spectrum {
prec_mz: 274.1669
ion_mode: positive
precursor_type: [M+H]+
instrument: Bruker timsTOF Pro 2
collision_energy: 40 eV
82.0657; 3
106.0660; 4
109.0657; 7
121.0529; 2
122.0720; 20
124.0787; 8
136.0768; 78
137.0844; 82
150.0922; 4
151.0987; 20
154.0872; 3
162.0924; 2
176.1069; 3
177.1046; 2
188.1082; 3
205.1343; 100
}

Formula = C14H19N5O
Smiles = C1(c2ncn[nH]2)CCCN1Cc1cc(OC)cc(C)n1
Name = 4-methoxy-2-methyl-6-{[(2S)-2-(1H-1,2,4-triazol-5-yl)pyrrolidin-1-yl]methyl}pyridine
